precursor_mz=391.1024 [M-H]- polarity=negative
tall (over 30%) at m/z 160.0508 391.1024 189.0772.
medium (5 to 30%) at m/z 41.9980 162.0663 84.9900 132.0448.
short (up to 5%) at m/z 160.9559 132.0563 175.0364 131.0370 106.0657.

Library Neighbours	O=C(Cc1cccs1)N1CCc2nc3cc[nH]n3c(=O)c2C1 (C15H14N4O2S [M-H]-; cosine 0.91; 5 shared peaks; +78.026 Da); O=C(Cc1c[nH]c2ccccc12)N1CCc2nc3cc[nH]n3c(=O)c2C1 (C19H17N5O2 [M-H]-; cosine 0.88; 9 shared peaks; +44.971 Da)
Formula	C18H15F3N4O3
Smiles	O=C(Cc1ccc(OC(F)(F)F)cc1)N1CCc2nc3cc[nH]n3c(=O)c2C1
Instrument	Orbitrap ID-X
Collision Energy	merged NCE 20/45/60
